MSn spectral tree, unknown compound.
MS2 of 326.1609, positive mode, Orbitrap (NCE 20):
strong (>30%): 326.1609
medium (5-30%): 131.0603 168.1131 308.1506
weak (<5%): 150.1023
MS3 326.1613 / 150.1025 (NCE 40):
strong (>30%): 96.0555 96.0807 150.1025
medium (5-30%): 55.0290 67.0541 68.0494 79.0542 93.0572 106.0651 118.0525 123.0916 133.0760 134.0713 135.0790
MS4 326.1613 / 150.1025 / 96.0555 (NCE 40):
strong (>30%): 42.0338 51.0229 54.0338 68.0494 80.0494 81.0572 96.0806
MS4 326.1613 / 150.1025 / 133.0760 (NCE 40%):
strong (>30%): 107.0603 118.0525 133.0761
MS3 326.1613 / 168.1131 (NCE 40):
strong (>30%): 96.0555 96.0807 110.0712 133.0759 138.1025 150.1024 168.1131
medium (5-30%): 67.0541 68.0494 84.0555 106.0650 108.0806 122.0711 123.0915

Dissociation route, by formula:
C17H20N5O2+, minus C9H8N2O2 gives C8H12N3+, minus C4H6 gives C4H6N3+
C17H20N5O2+, minus C9H8N2O2 gives C8H12N3+, minus H3N gives C8H9N2+
C17H20N5O2+, minus C9H6N2O gives C8H14N3O+
Anyone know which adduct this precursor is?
[M+H]+
Deduce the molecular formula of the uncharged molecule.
C17H19N5O2
Please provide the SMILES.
O=C(Cc1ccc2cn[nH]c2c1)Nc1cc(C2CCOCC2)[nH]n1
Record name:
2-(1H-indazol-6-yl)-N-[5-(oxan-4-yl)-1H-pyrazol-3-yl]acetamide
